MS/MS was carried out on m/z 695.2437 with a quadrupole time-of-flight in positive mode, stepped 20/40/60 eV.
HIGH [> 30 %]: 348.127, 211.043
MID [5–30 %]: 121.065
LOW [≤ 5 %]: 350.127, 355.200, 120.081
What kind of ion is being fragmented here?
[2M+H]+
What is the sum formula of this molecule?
C18H21NO4S
MS2 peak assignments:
348.127 C18H22NO4S+; 211.043 C10H11O3S+; 121.065 C8H9O+
Assigned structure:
c1c(S(C)(=O)=O)cc(C)c(C)c1C(=O)N1CCCc2occc2C1
